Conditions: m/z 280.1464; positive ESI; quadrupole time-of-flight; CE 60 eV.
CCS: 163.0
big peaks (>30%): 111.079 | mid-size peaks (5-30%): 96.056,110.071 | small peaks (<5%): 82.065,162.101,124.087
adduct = [M+H]+
precursor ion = C14H19FN3O2+
fragments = 110.071 C5H8N3+; 96.056 C4H6N3+
formula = C14H18FN3O2
smiles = c1c(F)ccc(OCc2nnc(C)n2C)c1OC(C)C
